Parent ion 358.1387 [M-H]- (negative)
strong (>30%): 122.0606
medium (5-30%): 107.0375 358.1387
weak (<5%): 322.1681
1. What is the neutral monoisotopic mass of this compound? 359.1457
2. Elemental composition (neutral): C16H20F3N3O3
3. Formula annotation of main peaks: 122.0606 C7H8NO-, 107.0375 C6H5NO-
4. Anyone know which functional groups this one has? amide, methoxy, pyridine, piperidine, trifluoromethyl
5. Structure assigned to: N-[1-acetyl-6-(trifluoromethyl)piperidin-3-yl]-2-(6-methoxypyridin-2-yl)acetamide
6. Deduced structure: COc1cccc(CC(=O)NC2CCC(C(F)(F)F)N(C(C)=O)C2)n1
7. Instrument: Bruker timsTOF Pro 2
8. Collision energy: 20 eV
9. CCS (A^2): 184.1
